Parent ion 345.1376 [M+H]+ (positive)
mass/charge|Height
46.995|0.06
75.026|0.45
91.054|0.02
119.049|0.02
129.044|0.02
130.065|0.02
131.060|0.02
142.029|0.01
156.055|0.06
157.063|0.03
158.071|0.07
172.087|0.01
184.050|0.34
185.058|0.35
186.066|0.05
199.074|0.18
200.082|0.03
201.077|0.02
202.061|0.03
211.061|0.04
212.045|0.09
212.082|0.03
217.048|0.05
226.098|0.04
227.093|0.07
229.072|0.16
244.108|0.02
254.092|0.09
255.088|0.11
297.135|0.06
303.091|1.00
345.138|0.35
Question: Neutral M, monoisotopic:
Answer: 344.1307
Question: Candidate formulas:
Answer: C13H25FO7S (-0.5 ppm), C15H22FN2O4P (+0.6 ppm), C17H20N4O2S (-1.1 ppm); 32 CHNOPSFCl formulas within 5 ppm
Question: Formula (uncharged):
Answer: C17H20N4O2S
Question: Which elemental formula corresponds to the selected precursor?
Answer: C17H21N4O2S+
Question: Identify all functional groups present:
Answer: amide, thioether, pyridine, furan, pyrazole
Question: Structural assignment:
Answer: c1ccc(-c2cc(C(=O)NCCSC)c3cnn(C(C)C)c3n2)o1
Question: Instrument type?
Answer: Orbitrap ID-X
Question: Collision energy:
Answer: stepped or merged NCE 20/30/60
